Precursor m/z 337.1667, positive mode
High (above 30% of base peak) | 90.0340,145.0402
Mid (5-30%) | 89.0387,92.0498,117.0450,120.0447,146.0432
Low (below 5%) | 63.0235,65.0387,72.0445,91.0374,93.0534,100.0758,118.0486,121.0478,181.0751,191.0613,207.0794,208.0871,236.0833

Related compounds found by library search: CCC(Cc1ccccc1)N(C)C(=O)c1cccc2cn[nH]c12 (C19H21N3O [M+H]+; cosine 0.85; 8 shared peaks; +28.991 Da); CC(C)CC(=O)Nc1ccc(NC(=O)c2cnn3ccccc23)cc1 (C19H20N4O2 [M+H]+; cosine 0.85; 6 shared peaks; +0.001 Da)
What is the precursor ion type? [M+H]+
Calculate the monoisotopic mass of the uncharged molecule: 336.1586
Formula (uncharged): C19H20N4O2
Write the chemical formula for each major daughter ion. 145.0402 C8H5N2O+, 120.0447 C7H6NO+, 117.0450 C7H5N2+, 92.0498 C6H6N+, 90.0340 C6H4N+
Determine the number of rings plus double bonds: 12
Structure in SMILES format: CCN(CC)C(=O)c1cccc(NC(=O)c2n[nH]c3ccccc23)c1
Which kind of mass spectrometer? Bruker timsTOF Pro 2
Energy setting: 60 eV
Collision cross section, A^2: 186.0
